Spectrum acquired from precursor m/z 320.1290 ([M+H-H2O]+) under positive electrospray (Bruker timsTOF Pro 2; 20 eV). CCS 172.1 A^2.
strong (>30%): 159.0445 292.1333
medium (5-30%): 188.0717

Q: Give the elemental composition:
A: C20H19NO4
Q: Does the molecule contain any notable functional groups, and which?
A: carboxylic acid, amide, benzene ring, furan
Q: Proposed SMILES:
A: Cc1c(C(=O)NCC(C)(C(=O)O)c2ccccc2)oc2ccccc12
